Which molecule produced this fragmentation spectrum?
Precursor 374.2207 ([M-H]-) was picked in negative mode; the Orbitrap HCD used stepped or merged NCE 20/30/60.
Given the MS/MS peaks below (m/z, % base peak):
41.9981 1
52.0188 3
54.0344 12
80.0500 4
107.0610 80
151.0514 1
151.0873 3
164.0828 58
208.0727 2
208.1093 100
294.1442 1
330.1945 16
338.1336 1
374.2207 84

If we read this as [M-H]-, the neutral should be 374.2207 + 1.0073 = 375.2280 Da.
Searched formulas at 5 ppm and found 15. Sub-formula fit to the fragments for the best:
C16H30FN5O4 -0.5 ppm, 98%
C19H29N5O3 +2.5 ppm, 99%
C14H30ClN9O +4.8 ppm, 99%
Candidate C19H29N5O3 preferred (+2.5 ppm, RDBE 8); candidates such as C14H30ClN9O achieve the same coverage only with more heteroatom kinds.
Going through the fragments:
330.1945 C17H24N5O2-, loss of C2H4O
208.1093 C10H14N3O2-, loss of C9H14N2O
164.0828 C8H10N3O-, loss of C11H18N2O2
107.0610 C6H7N2-, loss of C13H21N3O3
80.0500 C5H6N-, loss of C14H22N4O3
54.0344 C3H4N-, loss of C16H24N4O3
The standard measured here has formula C19H29N5O3 and structure COCCn1nc(C)c(CN(C)C(=O)c2n[nH]c3c2CC(C)OC3C)c1C.
